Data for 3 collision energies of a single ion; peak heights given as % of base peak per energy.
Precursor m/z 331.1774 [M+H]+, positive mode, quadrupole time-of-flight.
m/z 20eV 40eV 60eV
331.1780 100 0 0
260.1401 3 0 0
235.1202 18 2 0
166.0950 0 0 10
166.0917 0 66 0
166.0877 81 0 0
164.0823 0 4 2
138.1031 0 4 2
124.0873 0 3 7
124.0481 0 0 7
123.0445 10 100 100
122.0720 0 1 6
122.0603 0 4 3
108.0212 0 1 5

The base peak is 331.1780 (C17H23N4O3+) when the collision energy is low and 123.0445 (C7H7O2+) when it is high.
What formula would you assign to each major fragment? 235.1202 C11H15N4O2+, 166.0877 C9H12NO2+, 123.0445 C7H7O2+. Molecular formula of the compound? C17H22N4O3. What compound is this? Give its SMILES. CCc1ccc(C(=O)N2CCOC(c3ccnc(N(C)C)n3)C2)o1. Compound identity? 4-[4-(5-ethylfuran-2-carbonyl)morpholin-2-yl]-N,N-dimethylpyrimidin-2-amine.
